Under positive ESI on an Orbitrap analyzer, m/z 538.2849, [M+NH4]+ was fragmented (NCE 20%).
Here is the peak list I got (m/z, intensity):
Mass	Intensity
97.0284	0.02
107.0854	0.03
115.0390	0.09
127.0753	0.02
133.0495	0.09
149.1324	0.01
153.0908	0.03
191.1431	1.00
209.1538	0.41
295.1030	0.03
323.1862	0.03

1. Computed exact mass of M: 520.2520
2. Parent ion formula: C24H44NO12+
3. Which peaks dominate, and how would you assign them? 209.1538 C13H21O2+, 191.1431 C13H19O+, 133.0495 C5H9O4+
4. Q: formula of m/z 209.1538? C13H21O2+
5. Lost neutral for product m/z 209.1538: C11H23NO10
6. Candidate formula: C24H40O12
7. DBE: 5
8. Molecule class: Lipids and lipid-like molecules > Fatty Acyls > Fatty acyl glycosides
9. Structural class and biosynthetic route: Terpenoids / Apocarotenoids / Megastigmanes
10. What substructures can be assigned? ketone; alcohol; glycoside
11. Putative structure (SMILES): CC(C=CC1(O)C(C)CC(=O)CC1(C)C)OC1OC(COC2OCC(O)C(O)C2O)C(O)C(O)C1O
